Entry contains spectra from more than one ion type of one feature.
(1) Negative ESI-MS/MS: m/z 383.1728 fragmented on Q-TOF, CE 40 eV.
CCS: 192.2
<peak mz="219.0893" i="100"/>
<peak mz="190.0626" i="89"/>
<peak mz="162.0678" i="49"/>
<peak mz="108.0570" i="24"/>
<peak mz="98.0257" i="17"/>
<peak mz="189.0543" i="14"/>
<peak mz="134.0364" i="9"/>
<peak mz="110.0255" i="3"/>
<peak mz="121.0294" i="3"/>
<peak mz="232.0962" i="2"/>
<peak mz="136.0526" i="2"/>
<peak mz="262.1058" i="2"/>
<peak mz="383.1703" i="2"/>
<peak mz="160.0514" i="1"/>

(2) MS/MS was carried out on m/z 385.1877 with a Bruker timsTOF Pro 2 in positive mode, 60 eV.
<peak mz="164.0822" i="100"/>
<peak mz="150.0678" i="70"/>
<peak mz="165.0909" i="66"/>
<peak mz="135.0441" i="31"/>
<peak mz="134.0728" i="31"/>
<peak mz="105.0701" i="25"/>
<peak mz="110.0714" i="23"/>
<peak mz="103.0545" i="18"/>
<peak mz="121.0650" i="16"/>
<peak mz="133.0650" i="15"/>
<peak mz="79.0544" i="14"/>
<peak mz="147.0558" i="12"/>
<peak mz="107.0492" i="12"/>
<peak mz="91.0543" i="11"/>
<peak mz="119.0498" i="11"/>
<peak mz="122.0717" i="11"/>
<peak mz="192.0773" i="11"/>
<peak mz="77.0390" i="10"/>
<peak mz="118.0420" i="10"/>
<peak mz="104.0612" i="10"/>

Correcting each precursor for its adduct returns 384.1801 from 383.1728 as [M-H]-, 384.1804 from 385.1877 as [M+H]+.
Formula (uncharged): C20H24N4O4
Identify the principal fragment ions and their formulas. from the [M+H]+ precursor, 165.0909 C10H13O2+; 164.0822 C8H10N3O+; 150.0678 C7H8N3O+; 135.0441 C8H7O2+; 134.0728 C7H8N3+
2D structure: c1(N)ccc(NC(=O)C2CC(=O)N(CCc3ccc(OC)c(OC)c3)C2)cn1
